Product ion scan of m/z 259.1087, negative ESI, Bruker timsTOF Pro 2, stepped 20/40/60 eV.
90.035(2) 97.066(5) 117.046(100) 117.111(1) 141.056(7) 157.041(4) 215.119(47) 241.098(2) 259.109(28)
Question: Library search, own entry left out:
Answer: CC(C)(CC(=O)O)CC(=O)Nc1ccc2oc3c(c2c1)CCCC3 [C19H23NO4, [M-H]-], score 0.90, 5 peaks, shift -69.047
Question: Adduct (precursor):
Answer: [M-H]-
Question: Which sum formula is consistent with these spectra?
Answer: C14H16N2O3
Question: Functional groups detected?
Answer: carboxylic acid; amide; nitrile; benzene ring
Question: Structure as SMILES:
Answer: CC(C)(CC(=O)O)CC(=O)Nc1cccc(C#N)c1
